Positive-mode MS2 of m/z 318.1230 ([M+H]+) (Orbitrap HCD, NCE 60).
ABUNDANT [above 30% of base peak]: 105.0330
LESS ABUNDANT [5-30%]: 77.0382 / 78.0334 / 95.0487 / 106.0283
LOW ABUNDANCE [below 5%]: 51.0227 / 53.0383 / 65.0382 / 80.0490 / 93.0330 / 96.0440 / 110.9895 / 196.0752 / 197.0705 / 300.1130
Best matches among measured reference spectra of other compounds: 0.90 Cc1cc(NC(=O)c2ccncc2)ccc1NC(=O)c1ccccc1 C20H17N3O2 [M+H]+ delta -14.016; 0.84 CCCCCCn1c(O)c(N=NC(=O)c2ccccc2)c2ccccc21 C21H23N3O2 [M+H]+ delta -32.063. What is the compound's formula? C19H15N3O2. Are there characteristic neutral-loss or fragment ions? 105.0330 = benzoyl, 77.0382 = phenyl. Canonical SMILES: O=C(Nc1ccc(NC(=O)c2cccnc2)cc1)c1ccccc1. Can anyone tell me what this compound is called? N-[4-(benzoylamino)phenyl]nicotinamide.
